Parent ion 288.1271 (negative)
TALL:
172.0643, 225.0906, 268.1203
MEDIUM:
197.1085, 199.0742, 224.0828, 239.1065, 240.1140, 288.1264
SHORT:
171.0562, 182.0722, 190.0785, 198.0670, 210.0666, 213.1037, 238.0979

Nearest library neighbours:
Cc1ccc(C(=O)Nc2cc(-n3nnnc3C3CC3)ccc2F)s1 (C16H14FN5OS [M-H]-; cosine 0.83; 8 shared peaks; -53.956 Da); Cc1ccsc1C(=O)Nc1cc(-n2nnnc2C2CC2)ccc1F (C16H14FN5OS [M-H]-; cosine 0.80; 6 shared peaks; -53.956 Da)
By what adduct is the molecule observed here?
[M-H]-
What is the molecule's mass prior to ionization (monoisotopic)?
289.1339
Candidate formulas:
C6H18ClF2N9 (+0.7 ppm), C14H16FN5O (+1.7 ppm), C10H21F2NO6 (+2.4 ppm); 22 CHNOPSFCl formulas within 10 ppm
Which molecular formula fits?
C14H16FN5O
Best-matching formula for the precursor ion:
C14H15FN5O-
Exercise: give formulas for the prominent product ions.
268.1203 C14H14N5O-
Structure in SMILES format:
n1nnn(-c2ccc(F)c(NC(=O)C(C)C)c2)c1C1CC1
Instrument:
Bruker timsTOF Pro 2
Collision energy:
20 eV
